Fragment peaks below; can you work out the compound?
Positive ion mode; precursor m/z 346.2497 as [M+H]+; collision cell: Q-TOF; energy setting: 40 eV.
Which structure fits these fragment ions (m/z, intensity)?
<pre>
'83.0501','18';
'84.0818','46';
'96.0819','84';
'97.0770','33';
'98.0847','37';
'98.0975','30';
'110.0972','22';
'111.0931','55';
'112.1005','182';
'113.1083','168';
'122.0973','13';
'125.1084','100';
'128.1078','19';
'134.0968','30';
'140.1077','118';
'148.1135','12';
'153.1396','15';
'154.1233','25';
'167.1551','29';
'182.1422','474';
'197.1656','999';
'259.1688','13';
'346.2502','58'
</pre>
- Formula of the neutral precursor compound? C20H31N3O2
- In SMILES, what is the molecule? CCc1cccc(NC(=O)CN2CCN(C3CCOCC3)CC2C)c1
